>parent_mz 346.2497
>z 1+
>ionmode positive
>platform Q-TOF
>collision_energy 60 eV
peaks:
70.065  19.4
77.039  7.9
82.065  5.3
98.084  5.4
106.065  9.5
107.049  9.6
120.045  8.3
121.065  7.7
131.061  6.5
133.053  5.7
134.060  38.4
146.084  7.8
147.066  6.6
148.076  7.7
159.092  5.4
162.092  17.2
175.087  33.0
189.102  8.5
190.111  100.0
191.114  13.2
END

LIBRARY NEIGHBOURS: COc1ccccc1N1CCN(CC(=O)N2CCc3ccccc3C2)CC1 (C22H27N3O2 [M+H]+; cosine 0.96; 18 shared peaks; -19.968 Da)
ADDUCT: [M+H]+
FORMULA: C20H31N3O2
SMILES: N1(CCC(=O)NC2CCCCC2)CCN(c2ccccc2OC)CC1
NAME: N-cyclohexyl-3-[4-(2-methoxyphenyl)piperazin-1-yl]propanamide
